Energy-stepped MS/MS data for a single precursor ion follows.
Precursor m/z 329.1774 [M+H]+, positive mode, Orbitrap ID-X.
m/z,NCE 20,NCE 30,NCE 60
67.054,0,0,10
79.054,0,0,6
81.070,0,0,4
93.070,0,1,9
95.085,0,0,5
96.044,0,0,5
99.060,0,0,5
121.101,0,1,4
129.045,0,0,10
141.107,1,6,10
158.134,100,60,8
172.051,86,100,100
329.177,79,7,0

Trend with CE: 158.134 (C9H17FN+) dominant early, 172.051 (C9H6N3O+) dominant late.
1. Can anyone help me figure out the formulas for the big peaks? 172.051 C9H6N3O+, 158.134 C9H17FN+, 141.107 C9H14F+, 129.045 C8H5N2+, 67.054 C5H7+
2. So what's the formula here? C18H21FN4O
3. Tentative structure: O=C(Nc1cc2ccccc2nn1)N1C2CCC1CC(CCF)C2
